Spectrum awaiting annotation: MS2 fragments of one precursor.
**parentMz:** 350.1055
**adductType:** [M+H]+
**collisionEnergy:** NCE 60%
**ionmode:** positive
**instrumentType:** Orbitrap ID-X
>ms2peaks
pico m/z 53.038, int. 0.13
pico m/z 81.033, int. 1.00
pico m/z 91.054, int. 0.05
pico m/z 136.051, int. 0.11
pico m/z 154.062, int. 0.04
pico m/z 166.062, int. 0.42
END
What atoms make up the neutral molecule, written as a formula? C17H19NO5S. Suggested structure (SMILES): COc1cc(C2SCC(=O)N2Cc2ccco2)cc(OC)c1OC.
